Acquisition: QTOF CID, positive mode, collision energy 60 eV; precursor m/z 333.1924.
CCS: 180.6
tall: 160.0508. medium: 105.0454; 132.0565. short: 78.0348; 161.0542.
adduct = [M+H]+
precursor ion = C17H25N4O3+
fragments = 160.0508 C8H6N3O+, 132.0565 C7H6N3+
formula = C17H24N4O3
smiles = Cc1ccn2ncc(C(=O)NCC(C)(C)C3(O)CCOCC3)c2n1
name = N-[2-(4-hydroxyoxan-4-yl)-2-methylpropyl]-5-methylpyrazolo[1,5-a]pyrimidine-3-carboxamide
